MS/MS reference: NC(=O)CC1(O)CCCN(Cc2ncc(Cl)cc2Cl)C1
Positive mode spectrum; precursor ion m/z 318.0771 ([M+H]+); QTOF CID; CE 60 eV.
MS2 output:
Mass                 RelativeIntensity
=========================================
159.9724             100
136.0764             3
132.9613             8
125.0032             33
124.0765             4
123.9956             45
112.0764             5
99.0690              4
96.0821              74
95.0741              5
94.0660              10
82.0661              5
81.0712              3
81.0584              6
80.0508              9
79.0554              5
77.0399              4
Collision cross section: 169.4
